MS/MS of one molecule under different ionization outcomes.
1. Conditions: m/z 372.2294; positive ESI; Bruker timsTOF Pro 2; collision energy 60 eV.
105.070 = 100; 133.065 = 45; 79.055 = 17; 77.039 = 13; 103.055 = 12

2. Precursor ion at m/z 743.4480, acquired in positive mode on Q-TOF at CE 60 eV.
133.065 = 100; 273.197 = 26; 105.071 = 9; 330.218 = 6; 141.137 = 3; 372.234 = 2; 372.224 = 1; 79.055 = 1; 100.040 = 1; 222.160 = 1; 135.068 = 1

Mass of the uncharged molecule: 371.2221 from 372.2294 as [M+H]+, 371.2204 from 743.4480 as [2M+H]+.
Which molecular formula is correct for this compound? C21H29N3O3. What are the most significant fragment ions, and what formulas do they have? from the [2M+H]+ precursor, 330.218 C19H28N3O2+, 273.197 C17H25N2O+, 141.137 C8H17N2+, 133.065 C9H9O+, 105.071 C8H9+. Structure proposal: CC(=O)NCC(=O)N1CCCC2CN(C(=O)c3cccc(C)c3C)CCC21.
